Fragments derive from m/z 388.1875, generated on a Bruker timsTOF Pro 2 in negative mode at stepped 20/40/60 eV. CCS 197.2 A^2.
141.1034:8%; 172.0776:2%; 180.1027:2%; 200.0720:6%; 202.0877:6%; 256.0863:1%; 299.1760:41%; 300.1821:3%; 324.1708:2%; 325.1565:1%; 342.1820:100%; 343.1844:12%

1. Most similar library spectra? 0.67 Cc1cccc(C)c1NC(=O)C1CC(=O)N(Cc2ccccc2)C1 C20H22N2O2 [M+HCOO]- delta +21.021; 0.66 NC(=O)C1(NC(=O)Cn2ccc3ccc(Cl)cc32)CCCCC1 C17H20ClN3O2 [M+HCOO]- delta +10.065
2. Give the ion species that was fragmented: [M+HCOO]-
3. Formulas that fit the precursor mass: C19H25N3O3 (-0.9 ppm), C14H25F4N3O2 (+2.9 ppm), C16H32ClF2NS (-5.6 ppm), C9H26FN9O2S (-6.2 ppm), C15H21N9O (+7.0 ppm); 38 CHNOPSFCl formulas within 10 ppm
4. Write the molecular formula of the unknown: C19H25N3O3
5. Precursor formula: C20H26N3O5-
6. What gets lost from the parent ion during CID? CH2O2 (formic acid from the adduct) to 342.1820
7. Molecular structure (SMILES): C1(=O)CC(C(=O)N(CC(N)=O)C2CCCC2)CN1Cc1ccccc1
